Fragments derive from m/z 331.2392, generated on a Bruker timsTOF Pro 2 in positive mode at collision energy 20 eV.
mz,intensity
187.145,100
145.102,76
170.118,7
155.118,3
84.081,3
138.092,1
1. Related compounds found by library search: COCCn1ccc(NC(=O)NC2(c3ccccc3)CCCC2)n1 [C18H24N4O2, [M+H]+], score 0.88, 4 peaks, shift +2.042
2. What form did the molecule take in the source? [M+H]+
3. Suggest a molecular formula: C20H30N2O2
4. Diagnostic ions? 84.081 = tetrahydropyridinium (piperidine type)
5. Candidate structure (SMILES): C1CN(C(=O)CCOC)CCC1NC1c2cc(C)ccc2CC1C
